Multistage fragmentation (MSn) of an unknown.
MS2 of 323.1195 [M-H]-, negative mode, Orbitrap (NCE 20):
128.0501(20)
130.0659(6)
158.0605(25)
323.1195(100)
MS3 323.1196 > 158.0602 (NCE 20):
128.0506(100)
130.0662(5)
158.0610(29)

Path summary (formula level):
C19H16FN2O2- -(C9H8FNO)-> C10H8NO-
Formula	C19H17FN2O2
Smiles	COc1ccc2nccc(C(=O)NCCc3ccc(F)cc3)c2c1
